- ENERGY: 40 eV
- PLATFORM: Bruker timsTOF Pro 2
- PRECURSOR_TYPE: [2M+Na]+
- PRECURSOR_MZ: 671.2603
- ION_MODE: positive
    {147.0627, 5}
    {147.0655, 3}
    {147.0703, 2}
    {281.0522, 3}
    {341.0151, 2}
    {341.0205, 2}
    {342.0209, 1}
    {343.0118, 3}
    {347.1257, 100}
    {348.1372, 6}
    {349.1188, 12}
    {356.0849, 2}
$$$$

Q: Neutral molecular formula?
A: C13H20N6O2S
Q: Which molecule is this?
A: N-[(1-{1-methyl-1H-pyrazolo[3,4-d]pyrimidin-4-yl}piperidin-3-yl)methyl]methanesulfonamide
Q: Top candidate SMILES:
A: Cn1ncc2c(N3CCCC(CNS(C)(=O)=O)C3)ncnc21
